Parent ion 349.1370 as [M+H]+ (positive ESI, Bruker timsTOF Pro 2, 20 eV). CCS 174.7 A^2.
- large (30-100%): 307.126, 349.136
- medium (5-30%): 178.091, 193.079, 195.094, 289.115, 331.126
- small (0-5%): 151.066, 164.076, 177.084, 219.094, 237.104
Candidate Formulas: C15H25ClF4S (-1.3 ppm), C20H22ClFO2 (+1.4 ppm), C18H18F2N2O3 (+3.4 ppm); 85 CHNOPSFCl formulas within 10 ppm
Formula: C18H18F2N2O3
Precursor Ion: C18H19F2N2O3+
Fragments: 331.126 C18H17F2N2O2+, 307.126 C16H17F2N2O2+, 289.115 C16H15F2N2O+
Rdbe: 10
Smiles: O=C1CCN(CC(O)COc2ccccc2F)c2ccc(F)cc2N1
